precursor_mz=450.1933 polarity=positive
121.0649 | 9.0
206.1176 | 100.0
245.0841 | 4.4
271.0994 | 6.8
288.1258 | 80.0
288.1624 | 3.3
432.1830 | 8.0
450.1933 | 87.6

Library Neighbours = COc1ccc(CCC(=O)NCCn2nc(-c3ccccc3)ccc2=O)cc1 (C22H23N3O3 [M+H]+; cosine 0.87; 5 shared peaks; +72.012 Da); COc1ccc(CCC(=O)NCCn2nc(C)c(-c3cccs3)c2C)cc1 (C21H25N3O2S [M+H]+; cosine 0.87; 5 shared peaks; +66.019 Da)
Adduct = [M+H]+
Neutral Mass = 449.1863
Formula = C24H24FN5O3
Fragments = 432.1830 C24H23FN5O2+, 288.1258 C14H15FN5O+, 271.0994 C14H12FN4O+, 206.1176 C12H16NO2+, 121.0649 C8H9O+
Neutral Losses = H2O (water) to 432.1830
Diagnostic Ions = 121.0649 = methoxybenzyl
Rdbe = 15
Groups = amide; methoxy; benzene ring; pyrazole; pyrimidine; aryl fluoride
Smiles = COc1ccc(CCC(=O)NCCn2ncc3c(=O)n(Cc4ccccc4F)cnc32)cc1
Instrument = Orbitrap ID-X
Collision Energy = 20% (normalized)
